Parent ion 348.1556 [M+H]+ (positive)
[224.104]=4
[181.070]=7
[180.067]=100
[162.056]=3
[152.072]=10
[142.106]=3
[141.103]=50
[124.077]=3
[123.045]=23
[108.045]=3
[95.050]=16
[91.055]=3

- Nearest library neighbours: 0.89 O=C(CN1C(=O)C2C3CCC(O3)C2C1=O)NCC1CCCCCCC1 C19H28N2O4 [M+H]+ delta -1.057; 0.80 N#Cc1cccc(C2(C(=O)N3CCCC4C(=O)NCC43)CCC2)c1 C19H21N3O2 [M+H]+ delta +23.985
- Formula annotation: C17H21N3O5
- Calculated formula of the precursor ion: C17H22N3O5+
- Give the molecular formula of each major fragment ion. 180.067 C9H10NO3+; 152.072 C8H10NO2+; 141.103 C7H13N2O+; 123.045 C7H7O2+; 95.050 C6H7O+
- Substructures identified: amide; lactam; imide; piperazine
- Give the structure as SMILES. O=C(CN1C(=O)C2C3CCC(O3)C2C1=O)N1CCN2C(=O)CCC2C1
- Instrument: Bruker timsTOF Pro 2
- Energy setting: 40 eV
- Collision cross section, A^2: 176.8
